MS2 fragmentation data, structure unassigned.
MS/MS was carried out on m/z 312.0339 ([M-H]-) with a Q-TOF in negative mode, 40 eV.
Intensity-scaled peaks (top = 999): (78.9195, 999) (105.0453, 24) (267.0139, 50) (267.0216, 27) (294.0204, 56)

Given [M-H]-, one obtains M = 312.0339 + 1.0073 = 313.0412 Da.
The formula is C12H16BrN3O2 (-4.5 ppm, RDBE 6).
Fragment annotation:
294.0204 C12H13BrN3O-, loss of water (H2O)
267.0139 C11H12BrN2O-, loss of formamide (or NH3 + CO) (CH3NO)
78.9195 Br-, loss of C12H15N3O2; bromide
Everything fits Cc1nc(N2CCCC(O)(C(N)=O)C2)ccc1Br, a C12H16BrN3O2 molecule.
